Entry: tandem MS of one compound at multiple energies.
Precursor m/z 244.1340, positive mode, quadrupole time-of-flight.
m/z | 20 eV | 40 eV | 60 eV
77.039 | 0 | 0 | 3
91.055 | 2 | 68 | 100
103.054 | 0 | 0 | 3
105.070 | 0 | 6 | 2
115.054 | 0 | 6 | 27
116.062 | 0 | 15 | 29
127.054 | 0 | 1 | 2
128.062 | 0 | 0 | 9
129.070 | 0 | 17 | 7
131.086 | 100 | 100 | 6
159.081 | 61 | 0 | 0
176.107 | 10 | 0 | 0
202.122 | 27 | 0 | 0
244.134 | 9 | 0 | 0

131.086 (C10H11+) dominates at low energy and 91.055 (C7H7+) at high energy.
- Which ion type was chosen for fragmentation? [M+H-H2O]+
- What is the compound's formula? C15H19NO3
- SMILES: O=C(NC1(c2ccccc2)CCC1)C1COCCO1
